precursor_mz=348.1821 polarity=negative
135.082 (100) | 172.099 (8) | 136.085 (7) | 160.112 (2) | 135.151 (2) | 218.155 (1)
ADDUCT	[M-H]-
NEUTRAL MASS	349.1889
FORMULA	C19H27NO5
FRAGMENTS	172.099 C8H14NO3-, 135.082 C9H11O-
GROUPS	carboxylic acid; amide; benzene ring
SMILES	Cc1cc(C)c(OCC(=O)N(CCC(=O)O)C2CCOCC2)c(C)c1
INSTRUMENT	Bruker timsTOF Pro 2
COLLISION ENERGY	40 eV
CCS	191.3
